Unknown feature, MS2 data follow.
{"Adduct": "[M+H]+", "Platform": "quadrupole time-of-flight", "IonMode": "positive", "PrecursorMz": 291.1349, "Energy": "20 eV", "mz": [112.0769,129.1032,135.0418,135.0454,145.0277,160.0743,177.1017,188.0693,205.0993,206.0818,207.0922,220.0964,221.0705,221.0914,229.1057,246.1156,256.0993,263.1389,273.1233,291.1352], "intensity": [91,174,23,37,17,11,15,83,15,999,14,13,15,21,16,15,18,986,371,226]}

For [M+H]+ the neutral molecule weighs 291.1349 - 1.0073 = 290.1276.
30 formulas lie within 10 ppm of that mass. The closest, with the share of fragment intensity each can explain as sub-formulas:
C15H18N2O4 +3.3 ppm, 98%
C9H19N6O3P +6.9 ppm, 98%
C8H15FN8O3 +8.6 ppm, 97%
Fragment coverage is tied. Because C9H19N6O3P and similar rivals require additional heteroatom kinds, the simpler C15H18N2O4 is chosen (+3.3 ppm; RDBE 8).
Breaking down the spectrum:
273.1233 C15H17N2O3+, loss of water (H2O)
263.1389 C14H19N2O3+, loss of carbon monoxide (CO)
206.0818 C11H12NO3+, loss of C4H7NO
129.1032 C6H13N2O+, loss of C9H6O3
112.0769 C6H10NO+, loss of C9H9NO3
Formula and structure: C15H18N2O4; CC1(C)C(=O)NCCN1C(=O)Cc1cccc(C(=O)O)c1
